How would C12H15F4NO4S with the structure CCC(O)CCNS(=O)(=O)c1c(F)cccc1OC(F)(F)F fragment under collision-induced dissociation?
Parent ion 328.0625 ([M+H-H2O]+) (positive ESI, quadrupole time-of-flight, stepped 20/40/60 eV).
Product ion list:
above 30% of base peak:
272.000 [C8H6F4NO3S+] 242.974 [C7H3F4O3S+] 129.015 110.017
5-30%:
328.063 [C12H14F4NO3S+] 239.994 [C7H5F3NO3S+] 176.982 113.020 101.020 82.023 70.066 [C4H8N+] 69.071 [C5H9+]
Ion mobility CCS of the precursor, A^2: 165.2
